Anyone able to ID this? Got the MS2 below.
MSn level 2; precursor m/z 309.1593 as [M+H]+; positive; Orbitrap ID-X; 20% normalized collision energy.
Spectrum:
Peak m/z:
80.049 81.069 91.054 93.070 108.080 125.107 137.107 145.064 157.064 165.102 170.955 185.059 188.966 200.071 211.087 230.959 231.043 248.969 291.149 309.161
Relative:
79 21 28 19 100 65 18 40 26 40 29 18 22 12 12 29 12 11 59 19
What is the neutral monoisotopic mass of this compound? 308.1525
Formula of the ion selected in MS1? C19H21N2O2+
What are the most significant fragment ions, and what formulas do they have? 291.149 C19H19N2O+; 145.064 C10H9O+; 125.107 C7H13N2+; 108.080 C7H10N+; 80.049 C5H6N+
Calculated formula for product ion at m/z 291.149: C19H19N2O+
Neutral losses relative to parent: H2O (water) to 291.149
Give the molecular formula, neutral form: C19H20N2O2
What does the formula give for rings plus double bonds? 11
What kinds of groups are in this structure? amide; benzene ring
In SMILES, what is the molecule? O=C(COc1ccc2ccccc2c1)NN=CC1CC=CCC1
Compound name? N'-(3-cyclohexen-1-ylmethylene)-2-(2-naphthyloxy)acetohydrazide
